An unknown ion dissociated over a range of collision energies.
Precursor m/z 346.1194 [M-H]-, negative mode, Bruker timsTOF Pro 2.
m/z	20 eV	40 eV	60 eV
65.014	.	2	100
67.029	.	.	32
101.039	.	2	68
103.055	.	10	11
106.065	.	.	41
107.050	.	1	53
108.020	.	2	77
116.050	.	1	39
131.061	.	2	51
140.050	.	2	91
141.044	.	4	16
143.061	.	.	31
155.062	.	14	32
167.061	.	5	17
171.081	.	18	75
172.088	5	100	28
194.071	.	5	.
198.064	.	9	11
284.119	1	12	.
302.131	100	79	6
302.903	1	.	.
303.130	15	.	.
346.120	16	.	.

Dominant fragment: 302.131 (C19H16N3O-) at low energy, 65.014 (C3HN2-) at high energy.
FRAGMENTS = 302.131 C19H16N3O-, 284.119 C19H14N3-, 172.088 C10H10N3-, 155.062 C10H7N2-, 143.061 C9H7N2-, 141.044 C9H5N2-, 140.050 C10H6N-, 116.050 C8H6N-
FORMULA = C20H17N3O3
SMILES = Cc1ccccc1-n1nccc1NC(=O)C1Cc2ccccc2C(=O)O1
